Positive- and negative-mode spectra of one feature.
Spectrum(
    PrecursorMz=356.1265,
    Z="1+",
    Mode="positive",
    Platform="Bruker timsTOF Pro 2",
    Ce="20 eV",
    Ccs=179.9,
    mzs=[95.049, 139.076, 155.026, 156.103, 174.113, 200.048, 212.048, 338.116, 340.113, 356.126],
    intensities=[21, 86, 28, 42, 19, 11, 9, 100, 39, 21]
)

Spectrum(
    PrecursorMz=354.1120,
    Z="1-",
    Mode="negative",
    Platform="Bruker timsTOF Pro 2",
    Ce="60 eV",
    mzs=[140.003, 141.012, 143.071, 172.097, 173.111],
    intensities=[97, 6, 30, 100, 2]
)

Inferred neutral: 355.1192 from 356.1265 as [M+H]+, 355.1193 from 354.1120 as [M-H]-
What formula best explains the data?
C17H22ClNO5
Label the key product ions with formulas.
from the [M+H]+ precursor, 338.116 C17H21ClNO4+, 156.103 C8H14NO2+, 155.026 C8H8ClO+, 139.076 C8H11O2+, 95.049 C6H7O+
Assigned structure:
COc1ccc(Cl)cc1CC(=O)NCC(C(=O)O)C1CCOCC1
